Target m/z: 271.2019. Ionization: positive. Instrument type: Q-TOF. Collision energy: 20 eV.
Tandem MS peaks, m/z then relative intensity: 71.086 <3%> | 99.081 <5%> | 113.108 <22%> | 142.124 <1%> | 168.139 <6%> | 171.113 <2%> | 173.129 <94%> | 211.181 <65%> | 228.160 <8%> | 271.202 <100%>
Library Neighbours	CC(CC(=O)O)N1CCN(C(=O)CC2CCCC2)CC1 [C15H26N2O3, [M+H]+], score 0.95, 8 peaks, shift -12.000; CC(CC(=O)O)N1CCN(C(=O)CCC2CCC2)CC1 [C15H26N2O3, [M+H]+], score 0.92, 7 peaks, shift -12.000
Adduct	[M+H]+
Neutral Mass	270.1943
Formula	C14H26N2O3
Fragments	228.160 C12H22NO3+, 211.181 C12H23N2O+, 173.129 C8H17N2O2+, 168.139 C10H18NO+, 113.108 C6H13N2+
Smiles	CCC(C)CC(=O)N1CCN(C(C)CC(=O)O)CC1
Name	3-[4-(3-methylpentanoyl)piperazin-1-yl]butanoic acid
